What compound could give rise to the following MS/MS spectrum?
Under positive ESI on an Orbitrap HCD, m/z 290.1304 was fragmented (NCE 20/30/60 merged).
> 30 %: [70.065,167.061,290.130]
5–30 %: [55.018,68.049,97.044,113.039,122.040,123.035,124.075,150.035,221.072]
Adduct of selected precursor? [M+H]+. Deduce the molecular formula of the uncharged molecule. C15H16FN3O2. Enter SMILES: Fc1ccc(OCc2noc(C3CC34CCNC4)n2)cc1. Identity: 1-{3-[(4-fluorophenoxy)methyl]-1,2,4-oxadiazol-5-yl}-5-azaspiro[2.4]heptane.
